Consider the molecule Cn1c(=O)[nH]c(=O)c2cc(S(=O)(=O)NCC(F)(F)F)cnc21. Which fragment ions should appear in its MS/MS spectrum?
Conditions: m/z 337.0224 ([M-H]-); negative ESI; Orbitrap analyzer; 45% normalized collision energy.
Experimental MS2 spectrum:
| m/z | rel. int. | ion |
|---|---|---|
| 294.0161 | 999 |  |
| 68.9952 | 691 | CF3- |
| 194.0565 | 589 |  |
| 197.0021 | 262 |  |
| 64.9698 | 134 | HO2S- |
| 133.0403 | 133 |  |
| 121.0403 | 116 |  |
| 176.0460 | 89 | C8H6N3O2- |
| 337.0224 | 75 | C10H8F3N4O4S- |
| 240.0079 | 60 | C8H6N3O4S- |
| 151.0507 | 59 |  |
| 41.9981 | 51 | CNO- |
| 175.0382 | 44 |  |
| 182.0529 | 37 |  |
| 230.0542 | 36 |  |
| 135.0360 | 34 |  |
| 203.0569 | 34 |  |
| 159.9680 | 26 | C2HF3NO2S- |
| 202.0355 | 22 |  |
| 150.0668 | 20 | C7H8N3O- |
